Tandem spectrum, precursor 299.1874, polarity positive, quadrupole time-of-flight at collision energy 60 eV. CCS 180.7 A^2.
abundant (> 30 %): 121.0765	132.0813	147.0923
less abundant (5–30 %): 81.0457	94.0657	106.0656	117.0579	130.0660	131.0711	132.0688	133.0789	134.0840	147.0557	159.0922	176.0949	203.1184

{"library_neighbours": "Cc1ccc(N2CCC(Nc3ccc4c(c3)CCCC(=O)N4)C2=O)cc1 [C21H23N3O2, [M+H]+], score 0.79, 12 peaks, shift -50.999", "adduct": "[M+H]+", "neutral_mass": "298.1794", "formula": "C17H22N4O", "fragments": "159.0922 C10H11N2+, 147.0923 C9H11N2+, 134.0840 C8H10N2+, 132.0813 C9H10N+, 132.0688 C8H8N2+, 130.0660 C9H8N+, 121.0765 C7H9N2+, 81.0457 C4H5N2+", "smiles": "CC(C)n1nccc1CNc1ccc2c(c1)CCCC(=O)N2", "name": "7-({[1-(propan-2-yl)-1H-pyrazol-5-yl]methyl}amino)-2,3,4,5-tetrahydro-1H-1-benzazepin-2-one"}
